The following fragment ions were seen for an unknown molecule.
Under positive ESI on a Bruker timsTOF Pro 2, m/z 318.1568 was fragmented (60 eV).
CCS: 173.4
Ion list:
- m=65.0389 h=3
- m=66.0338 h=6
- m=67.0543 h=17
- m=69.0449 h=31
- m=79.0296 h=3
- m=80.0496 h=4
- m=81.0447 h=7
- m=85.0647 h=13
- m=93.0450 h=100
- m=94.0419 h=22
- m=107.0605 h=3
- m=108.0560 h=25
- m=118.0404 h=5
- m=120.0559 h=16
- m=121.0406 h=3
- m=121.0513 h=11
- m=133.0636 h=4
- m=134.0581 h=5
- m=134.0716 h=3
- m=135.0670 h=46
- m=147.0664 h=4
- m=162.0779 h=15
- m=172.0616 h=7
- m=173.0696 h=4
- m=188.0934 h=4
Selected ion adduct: [M+H]+
State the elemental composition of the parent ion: C15H20N5O3+
State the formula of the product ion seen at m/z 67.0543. C5H7+
Predicted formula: C15H19N5O3
SMILES: CC(OCC1CCCO1)C(=O)Nc1cncnc1-n1cccn1
